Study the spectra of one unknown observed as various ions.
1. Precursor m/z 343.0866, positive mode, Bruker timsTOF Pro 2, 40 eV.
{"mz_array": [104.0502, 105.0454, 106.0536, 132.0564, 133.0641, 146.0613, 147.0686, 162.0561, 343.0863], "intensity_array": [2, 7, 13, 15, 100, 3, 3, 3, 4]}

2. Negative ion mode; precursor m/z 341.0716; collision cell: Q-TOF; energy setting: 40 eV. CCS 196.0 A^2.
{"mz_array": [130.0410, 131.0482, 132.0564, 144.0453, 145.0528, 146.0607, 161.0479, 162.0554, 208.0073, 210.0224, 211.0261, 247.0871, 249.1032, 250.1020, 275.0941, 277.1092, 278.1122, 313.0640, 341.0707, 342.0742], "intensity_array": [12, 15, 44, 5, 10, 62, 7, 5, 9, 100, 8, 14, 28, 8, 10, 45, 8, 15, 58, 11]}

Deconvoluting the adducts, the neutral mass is 342.0793 from 343.0866 as [M+H]+, 342.0789 from 341.0716 as [M-H]-.
{"formula": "C16H14N4O3S", "fragments": "from the [M-H]- precursor, 313.0640 C16H13N2O3S-; 210.0224 C9H8NO3S-; 146.0607 C9H8NO-; 132.0564 C7H6N3-; 130.0410 C7H4N3-", "smiles": "[nH]1ncc2ccc(NS(=O)(=O)c3ccc4c(c3)CCC(=O)N4)cc12", "name": "N-(1H-indazol-6-yl)-2-oxo-1,2,3,4-tetrahydroquinoline-6-sulfonamide"}
